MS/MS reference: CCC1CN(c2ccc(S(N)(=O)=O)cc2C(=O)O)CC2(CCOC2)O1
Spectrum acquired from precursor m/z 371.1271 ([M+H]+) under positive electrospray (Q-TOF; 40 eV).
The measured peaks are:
major (30-100%): [253.0646 [C11H13N2O3S+] / 211.0178 / 225.0329 [C9H9N2O3S+]]
moderate (5-30%): [229.0287 / 83.0495 [C5H7O+] / 251.0481 [C11H11N2O3S+] / 255.0666 [C15H11O4+] / 213.0214 / 281.0597 [C12H13N2O4S+] / 173.0835 [C11H11NO+] / 283.0758 [C12H15N2O4S+] / 325.0856 [C14H17N2O5S+]]
CCS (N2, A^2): 188.8
